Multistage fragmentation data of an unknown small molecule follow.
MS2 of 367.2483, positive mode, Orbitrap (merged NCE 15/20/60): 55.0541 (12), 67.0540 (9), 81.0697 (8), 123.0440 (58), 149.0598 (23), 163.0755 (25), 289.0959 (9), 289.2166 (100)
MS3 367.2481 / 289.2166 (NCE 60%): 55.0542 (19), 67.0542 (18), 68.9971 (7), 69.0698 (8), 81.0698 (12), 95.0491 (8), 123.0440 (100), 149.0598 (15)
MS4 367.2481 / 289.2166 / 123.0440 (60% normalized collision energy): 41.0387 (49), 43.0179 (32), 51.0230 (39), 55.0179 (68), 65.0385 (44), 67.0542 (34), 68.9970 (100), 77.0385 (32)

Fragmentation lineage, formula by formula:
C21H35O5+, minus C2H6O3 gives C19H29O2+, minus C12H22 gives C7H7O2+
ADDUCT: [M+H]+
FORMULA: C21H34O5
CLASS: Fatty alcohols
SMILES: CC(=O)OC(CCCCCCCCCC(C)O)Cc1cc(O)cc(O)c1
